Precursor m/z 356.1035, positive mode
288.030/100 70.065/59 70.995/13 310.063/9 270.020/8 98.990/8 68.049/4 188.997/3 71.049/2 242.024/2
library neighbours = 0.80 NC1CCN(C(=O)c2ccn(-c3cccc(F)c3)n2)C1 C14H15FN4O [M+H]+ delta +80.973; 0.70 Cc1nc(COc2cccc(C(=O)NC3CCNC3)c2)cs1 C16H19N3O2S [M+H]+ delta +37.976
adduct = [M+H]+
formula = C16H16F3N3OS
fragments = 310.063 C14H11F3N3S+; 270.020 C12H7F3NOS+; 70.065 C4H8N+; 68.049 C4H6N+
diagnostic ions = 70.065 = pyrrolinium (proline/pyrrolidine immonium)
groups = amide, primary amine, benzene ring, pyrrolidine, thiazole, trifluoromethyl
smiles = Cc1sc(-c2ccc(C(F)(F)F)cc2)nc1C(=O)N1CCC(N)C1
instrument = Orbitrap ID-X
collision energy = NCE 45%
